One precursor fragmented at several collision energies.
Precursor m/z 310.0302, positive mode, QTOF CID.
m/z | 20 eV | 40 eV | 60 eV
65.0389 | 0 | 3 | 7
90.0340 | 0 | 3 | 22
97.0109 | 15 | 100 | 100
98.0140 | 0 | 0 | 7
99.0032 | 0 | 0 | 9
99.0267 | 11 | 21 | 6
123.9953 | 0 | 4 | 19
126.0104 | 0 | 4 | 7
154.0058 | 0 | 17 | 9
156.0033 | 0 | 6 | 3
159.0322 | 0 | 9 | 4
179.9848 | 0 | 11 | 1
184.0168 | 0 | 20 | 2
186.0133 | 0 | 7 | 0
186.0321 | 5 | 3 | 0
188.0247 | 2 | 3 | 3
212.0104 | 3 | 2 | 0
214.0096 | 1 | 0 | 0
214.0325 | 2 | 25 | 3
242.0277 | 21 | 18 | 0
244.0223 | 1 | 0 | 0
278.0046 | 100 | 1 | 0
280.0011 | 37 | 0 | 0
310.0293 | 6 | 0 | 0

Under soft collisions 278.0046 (C13H9ClNO2S+) leads; under hard collisions 97.0109 (C5H5S+) leads.
1. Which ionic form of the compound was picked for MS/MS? [M+H]+
2. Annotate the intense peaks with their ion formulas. 278.0046 C13H9ClNO2S+; 242.0277 C13H8NO2S+; 214.0325 C12H8NOS+; 184.0168 C8H7ClNO2+; 179.9848 C8H3ClNO2+; 154.0058 C7H5ClNO+; 123.9953 C6H3ClN+; 99.0267 C5H7S+
3. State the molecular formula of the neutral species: C14H12ClNO3S
4. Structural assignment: COC(=O)c1ccc(Cl)c(NC(=O)Cc2cccs2)c1
